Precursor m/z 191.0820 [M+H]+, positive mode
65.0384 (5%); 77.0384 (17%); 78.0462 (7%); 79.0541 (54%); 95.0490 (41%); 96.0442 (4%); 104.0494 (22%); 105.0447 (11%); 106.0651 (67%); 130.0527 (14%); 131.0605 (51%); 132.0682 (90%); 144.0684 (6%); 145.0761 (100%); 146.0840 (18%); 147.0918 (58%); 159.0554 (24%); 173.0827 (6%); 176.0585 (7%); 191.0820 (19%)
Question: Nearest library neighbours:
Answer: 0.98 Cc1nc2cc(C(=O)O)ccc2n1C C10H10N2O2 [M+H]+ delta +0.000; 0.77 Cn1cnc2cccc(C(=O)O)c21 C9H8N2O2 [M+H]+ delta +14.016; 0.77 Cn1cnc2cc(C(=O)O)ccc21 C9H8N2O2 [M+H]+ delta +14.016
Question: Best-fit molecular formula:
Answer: C10H10N2O2
Question: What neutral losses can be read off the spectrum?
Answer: CO2 (carbon dioxide) to 147.0918, CH2O2 (formic acid (or H2O + CO)) to 145.0761
Question: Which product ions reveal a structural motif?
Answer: 77.0384 = phenyl
Question: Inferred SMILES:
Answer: Cc1nc2ccc(C(=O)O)cc2n1C
Question: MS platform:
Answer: Orbitrap ID-X
Question: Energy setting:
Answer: NCE 60%
